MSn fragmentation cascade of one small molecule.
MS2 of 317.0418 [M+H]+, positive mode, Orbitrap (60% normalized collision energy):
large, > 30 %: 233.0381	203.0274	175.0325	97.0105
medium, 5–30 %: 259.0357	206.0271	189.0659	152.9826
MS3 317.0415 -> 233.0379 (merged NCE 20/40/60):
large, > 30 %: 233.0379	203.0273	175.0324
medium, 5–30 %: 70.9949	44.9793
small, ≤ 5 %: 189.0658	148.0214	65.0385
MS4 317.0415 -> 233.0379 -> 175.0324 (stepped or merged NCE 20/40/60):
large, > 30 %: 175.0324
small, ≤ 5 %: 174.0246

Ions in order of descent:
C15H13N2O2S2+ -(C4H4S)-> C11H9N2O2S+ -(C2H2O2)-> C9H7N2S+
1. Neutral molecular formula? C15H12N2O2S2
2. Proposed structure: c1cc(Cc2csc(Nc3ccc4c(c3)OCO4)n2)cs1
